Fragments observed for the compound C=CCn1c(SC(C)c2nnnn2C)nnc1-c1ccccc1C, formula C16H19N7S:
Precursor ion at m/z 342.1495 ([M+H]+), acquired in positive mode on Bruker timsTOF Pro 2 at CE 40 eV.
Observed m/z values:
msms = [(83.0604, 79), (116.0501, 15), (117.0579, 16), (118.0655, 99), (122.0237, 10), (132.0684, 12), (158.0820, 38), (191.0517, 82), (193.0530, 10), (198.1027, 24), (202.0426, 11), (216.0594, 36), (218.0751, 100), (230.0749, 21), (232.0904, 63), (258.1064, 14)]
Ion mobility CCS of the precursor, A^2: 174.6
